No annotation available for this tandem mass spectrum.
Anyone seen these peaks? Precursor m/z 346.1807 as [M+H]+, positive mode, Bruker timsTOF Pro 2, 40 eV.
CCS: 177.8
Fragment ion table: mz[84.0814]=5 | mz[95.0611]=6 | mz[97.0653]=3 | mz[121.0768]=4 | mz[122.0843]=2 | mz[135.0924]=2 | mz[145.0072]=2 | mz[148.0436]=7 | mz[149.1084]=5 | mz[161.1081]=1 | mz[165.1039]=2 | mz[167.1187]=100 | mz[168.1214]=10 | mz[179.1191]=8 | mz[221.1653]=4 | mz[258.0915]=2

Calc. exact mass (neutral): 345.1722. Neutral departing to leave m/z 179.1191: C5H13NO3S. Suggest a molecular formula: C15H27N3O4S. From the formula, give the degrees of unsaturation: 4. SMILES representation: COC(C)(C)CS(=O)(=O)NCC1CCCOC1c1ccnn1C.
